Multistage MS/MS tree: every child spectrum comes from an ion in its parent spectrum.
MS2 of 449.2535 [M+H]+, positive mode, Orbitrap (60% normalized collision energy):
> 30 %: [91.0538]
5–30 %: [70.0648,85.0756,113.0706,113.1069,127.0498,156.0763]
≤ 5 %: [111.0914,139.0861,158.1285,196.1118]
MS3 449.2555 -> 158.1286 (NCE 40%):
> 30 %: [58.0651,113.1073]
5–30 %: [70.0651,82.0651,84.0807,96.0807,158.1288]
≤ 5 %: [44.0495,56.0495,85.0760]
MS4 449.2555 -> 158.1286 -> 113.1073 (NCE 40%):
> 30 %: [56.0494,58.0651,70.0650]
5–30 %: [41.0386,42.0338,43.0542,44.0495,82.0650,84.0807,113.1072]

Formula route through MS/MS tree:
C26H33N4O3+ -(C19H17NO2)-> C7H16N3O+ -(CH3NO)-> C6H13N2+
{"formula": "C26H32N4O3", "smiles": "NC(=O)CN1CCCN(C(=O)C2CCC(=O)N(Cc3ccccc3)C2c2ccccc2)CC1"}
